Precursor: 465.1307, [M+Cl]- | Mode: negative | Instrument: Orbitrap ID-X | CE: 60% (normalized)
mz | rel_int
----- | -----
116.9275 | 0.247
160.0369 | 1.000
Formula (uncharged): C22H21F3N4O2. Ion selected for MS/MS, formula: C22H21ClF3N4O2-. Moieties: urea, benzene ring, trifluoromethyl. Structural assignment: Cc1ccc(-c2ccc(=O)n(CCCNC(=O)Nc3cccc(C(F)(F)F)c3)n2)cc1.
